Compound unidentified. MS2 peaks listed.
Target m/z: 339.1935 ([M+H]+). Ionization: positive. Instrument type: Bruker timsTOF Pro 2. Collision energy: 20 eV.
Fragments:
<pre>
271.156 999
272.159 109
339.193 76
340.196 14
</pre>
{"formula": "C18H22N6O", "smiles": "N#Cc1ccc(CN2CCN(C(=O)NCCn3ccnc3)CC2)cc1"}
